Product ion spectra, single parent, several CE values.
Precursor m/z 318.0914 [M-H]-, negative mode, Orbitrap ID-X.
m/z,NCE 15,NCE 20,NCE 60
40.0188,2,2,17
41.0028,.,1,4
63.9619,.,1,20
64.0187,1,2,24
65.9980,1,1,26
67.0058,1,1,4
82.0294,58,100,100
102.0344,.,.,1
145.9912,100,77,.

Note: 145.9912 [C4H4NO3S-] is the top peak at low CE, replaced by 82.0294 [C4H4NO-] once the energy is high.
{"formula": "C15H17N3O3S", "smiles": "CCCN(Cc1ccc(C#N)cc1)S(=O)(=O)Cc1ccno1"}
